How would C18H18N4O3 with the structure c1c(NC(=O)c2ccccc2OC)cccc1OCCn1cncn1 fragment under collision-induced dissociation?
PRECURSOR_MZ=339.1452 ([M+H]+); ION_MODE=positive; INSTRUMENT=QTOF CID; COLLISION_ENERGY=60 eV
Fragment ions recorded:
peak(77.0392, 70)(C6H5+) peak(79.0554, 5)(C6H7+) peak(92.0260, 26)(C4H2N3+) peak(105.0336, 6)(C7H5O+) peak(115.0552, 2) peak(128.0505, 5)(C9H6N+) peak(129.0529, 5) peak(135.0449, 100)(C8H7O2+)
